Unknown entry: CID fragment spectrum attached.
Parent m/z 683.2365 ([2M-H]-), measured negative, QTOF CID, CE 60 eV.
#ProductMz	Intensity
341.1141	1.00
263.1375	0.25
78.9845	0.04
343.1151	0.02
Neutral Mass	342.1225
Precursor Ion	C26H41F6N4O6S2-
Fragments	263.1375 C12H18F3N2O-
Formula	C13H21F3N2O3S
Rdbe	3
Groups	amide; sulfonamide; trifluoromethyl
Smiles	CC(NS(C)(=O)=O)C(=O)NC12CCC(C(F)(F)F)(CC1)CC2
